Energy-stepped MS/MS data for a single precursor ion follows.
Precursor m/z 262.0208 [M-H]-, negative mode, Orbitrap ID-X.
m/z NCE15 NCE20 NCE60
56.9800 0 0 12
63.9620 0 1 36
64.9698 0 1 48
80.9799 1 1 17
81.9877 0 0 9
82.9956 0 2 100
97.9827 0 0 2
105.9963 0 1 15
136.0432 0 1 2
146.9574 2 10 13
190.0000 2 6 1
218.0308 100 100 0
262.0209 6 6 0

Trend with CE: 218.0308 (C8H12NO2S2-) dominant early, 82.9956 (C4H3S-) dominant late.
- Fragment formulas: 218.0308 C8H12NO2S2-; 146.9574 C4H3O2S2-; 105.9963 C2H4NO2S-; 82.9956 C4H3S-; 80.9799 C4HS-; 64.9698 HO2S-; 63.9620 O2S-
- What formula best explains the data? C9H13NO4S2
- Tentative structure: CCN(CC)S(=O)(=O)c1csc(C(=O)O)c1
